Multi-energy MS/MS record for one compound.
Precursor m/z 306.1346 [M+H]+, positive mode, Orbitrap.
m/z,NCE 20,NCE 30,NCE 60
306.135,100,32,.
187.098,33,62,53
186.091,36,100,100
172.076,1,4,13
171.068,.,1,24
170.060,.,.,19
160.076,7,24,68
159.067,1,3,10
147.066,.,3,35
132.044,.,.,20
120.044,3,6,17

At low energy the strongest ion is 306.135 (C17H16N5O+), but at high energy 186.091 (C12H12NO+) outgrows it.
Major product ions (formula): 187.098 C10H11N4+, 186.091 C12H12NO+, 172.076 C11H10NO+, 171.068 C11H9NO+, 170.060 C11H8NO+, 160.076 C10H10NO+, 147.066 C7H7N4+, 132.044 C8H6NO+. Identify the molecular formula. C17H15N5O. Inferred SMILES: N#Cc1nccnc1N1CCCC(c2nc3ccccc3o2)C1.
